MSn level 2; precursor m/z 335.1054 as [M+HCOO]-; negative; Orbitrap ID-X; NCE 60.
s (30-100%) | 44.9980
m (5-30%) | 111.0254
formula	C15H15FN2O3
fragments	111.0254 C6H4FO-
